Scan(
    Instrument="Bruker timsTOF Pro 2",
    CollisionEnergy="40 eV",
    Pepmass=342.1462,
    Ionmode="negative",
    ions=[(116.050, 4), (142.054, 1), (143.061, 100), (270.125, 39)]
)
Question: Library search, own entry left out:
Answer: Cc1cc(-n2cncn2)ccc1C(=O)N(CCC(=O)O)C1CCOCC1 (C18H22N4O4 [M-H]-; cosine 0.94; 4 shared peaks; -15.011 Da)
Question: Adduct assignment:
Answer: [M-H]-
Question: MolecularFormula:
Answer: C18H21N3O4
Question: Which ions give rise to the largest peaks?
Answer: 270.125 C15H16N3O2-, 143.061 C9H7N2-, 116.050 C8H6N-
Question: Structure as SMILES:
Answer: O=C(c1ccc(-n2cccn2)cc1)N(CCC(=O)O)C1CCOCC1
